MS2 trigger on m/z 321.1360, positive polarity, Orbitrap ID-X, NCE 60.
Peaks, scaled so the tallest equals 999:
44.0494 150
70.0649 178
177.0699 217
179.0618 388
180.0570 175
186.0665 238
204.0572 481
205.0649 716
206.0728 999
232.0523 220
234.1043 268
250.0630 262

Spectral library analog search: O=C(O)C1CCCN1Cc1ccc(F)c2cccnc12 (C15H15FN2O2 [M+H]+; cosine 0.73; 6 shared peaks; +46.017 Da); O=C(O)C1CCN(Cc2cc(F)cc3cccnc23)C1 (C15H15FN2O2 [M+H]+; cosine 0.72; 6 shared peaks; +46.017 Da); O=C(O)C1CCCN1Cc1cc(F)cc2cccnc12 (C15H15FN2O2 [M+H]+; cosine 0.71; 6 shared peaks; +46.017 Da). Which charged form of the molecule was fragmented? [M+H]+. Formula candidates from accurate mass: C15H17FN4O3 (+0.8 ppm), C10H20F4N4OS (-2.1 ppm), C11H16N10S (+2.2 ppm), C11H21F4N2O2P (+3.3 ppm), C14H22ClFN2O3 (-4.9 ppm); 26 CHNOPSFCl formulas within 5 ppm. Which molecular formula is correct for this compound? C15H17FN4O3. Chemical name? enoxacin. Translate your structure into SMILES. CCn1cc(C(=O)O)c(=O)c2cc(F)c(N3CCNCC3)nc21.
